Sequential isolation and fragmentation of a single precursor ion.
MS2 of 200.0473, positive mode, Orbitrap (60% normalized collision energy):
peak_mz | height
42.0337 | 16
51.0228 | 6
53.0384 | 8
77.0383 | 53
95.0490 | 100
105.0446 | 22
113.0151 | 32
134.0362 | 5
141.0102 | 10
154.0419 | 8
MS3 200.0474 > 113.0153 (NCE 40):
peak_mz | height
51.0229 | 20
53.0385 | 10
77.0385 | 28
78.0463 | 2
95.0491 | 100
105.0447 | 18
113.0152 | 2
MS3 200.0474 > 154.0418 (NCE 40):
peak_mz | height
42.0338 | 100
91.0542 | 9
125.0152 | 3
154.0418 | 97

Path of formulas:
C9H11ClNO2+ -(C3H5NO2)-> C6H6Cl+
C9H11ClNO2+ -(CH2O2)-> C8H9ClN+
ADDUCT: [M+H]+
FORMULA: C9H10ClNO2
SMILES: CNC(C(=O)O)c1ccccc1Cl
NAME: (R)-2-(2-Chlorophenyl)-2-(methylamino)acetic acid
